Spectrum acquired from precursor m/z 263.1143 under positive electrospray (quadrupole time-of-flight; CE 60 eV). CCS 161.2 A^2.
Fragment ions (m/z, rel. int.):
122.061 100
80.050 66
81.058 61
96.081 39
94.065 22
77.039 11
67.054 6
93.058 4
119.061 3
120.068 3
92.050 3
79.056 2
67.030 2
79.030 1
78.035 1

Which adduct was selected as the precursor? [M+H]+
The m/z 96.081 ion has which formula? C6H10N+
Identify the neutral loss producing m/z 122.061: C5H7N3O2
Neutral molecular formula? C12H14N4O3
functional_groups: carboxylic acid; amide; pyrazole
Please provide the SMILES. Cc1ccc(C(=O)Nc2ccn(CC(=O)O)n2)n1C
